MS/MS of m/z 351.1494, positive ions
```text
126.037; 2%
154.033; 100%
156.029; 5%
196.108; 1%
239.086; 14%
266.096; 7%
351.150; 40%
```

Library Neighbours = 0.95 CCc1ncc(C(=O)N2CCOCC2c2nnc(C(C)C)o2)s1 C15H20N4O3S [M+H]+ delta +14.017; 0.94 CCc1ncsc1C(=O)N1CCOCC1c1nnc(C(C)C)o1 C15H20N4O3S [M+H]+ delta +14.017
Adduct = [M+H]+
Candidate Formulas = C16H22N4O3S (+2.5 ppm), C16H22F4N2S (-5.3 ppm), C20H24ClFO2 (-7.9 ppm); 71 CHNOPSFCl formulas within 10 ppm
Formula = C16H22N4O3S
Fragments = 239.086 C11H15N2O2S+, 154.033 C7H8NOS+
Smiles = CC(C)c1nnc(C2COCCN2C(=O)c2cnc(C(C)C)s2)o1
Instrument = Bruker timsTOF Pro 2
Collision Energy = 20 eV
Ccs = 190.0
